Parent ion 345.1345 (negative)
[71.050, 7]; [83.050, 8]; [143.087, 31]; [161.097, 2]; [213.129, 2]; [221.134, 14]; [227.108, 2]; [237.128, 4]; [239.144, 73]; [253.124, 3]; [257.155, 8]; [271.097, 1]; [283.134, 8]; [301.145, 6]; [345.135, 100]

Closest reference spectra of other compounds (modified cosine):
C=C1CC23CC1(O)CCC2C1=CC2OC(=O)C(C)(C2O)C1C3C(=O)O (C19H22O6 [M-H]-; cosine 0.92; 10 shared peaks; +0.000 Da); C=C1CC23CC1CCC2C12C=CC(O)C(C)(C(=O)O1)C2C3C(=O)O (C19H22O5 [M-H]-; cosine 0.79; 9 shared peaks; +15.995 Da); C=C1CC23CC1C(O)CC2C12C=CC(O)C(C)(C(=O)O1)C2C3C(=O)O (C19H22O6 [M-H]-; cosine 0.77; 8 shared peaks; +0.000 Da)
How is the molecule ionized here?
[M-H]-
What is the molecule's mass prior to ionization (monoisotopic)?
346.1416
Predicted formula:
C19H22O6
Annotate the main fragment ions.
239.144 C17H19O-, 221.134 C17H17-, 143.087 C11H11-
What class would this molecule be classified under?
Diterpenoids
Predicted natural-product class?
Terpenoids > Diterpenoids
Which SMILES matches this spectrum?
C=C1CC23CC1(O)CCC2C12C=CC(O)C(C)(C(=O)O1)C2C3C(=O)O
Exam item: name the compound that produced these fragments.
Gibberellins
Instrument:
Orbitrap ID-X
Which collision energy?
NCE 20%
